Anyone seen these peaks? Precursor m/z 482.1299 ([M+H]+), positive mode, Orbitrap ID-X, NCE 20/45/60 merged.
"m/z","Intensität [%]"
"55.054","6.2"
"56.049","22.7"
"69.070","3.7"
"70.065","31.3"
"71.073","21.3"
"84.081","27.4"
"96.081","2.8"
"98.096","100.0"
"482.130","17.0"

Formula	C25H24ClN3O3S
Fragments	98.096 C6H12N+, 84.081 C5H10N+, 70.065 C4H8N+
Diagnostic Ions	70.065 = pyrrolinium (proline/pyrrolidine immonium)
Smiles	COc1cc(-n2cnc3cc(-c4ccc(Cl)cc4)sc3c2=O)ccc1OCCN1CCCC1
